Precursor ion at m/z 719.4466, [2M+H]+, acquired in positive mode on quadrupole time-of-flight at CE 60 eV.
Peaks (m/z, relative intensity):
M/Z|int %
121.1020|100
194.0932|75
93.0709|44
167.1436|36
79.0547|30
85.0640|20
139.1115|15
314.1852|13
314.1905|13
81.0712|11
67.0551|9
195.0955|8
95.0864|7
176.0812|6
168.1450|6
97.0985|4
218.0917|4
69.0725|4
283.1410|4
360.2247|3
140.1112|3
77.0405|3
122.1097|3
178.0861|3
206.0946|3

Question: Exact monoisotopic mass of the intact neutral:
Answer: 359.2209
Question: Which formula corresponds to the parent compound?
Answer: C20H29N3O3
Question: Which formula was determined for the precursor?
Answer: C40H59N6O6+
Question: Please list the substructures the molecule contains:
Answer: amide, pyridine
Question: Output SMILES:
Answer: CCOC1CC(N(C)C(=O)c2cc(C)c(C(N)=O)cn2)C12CCCCC2
Question: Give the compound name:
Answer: N2-{3-ethoxyspiro[3.5]nonan-1-yl}-N2,4-dimethylpyridine-2,5-dicarboxamide
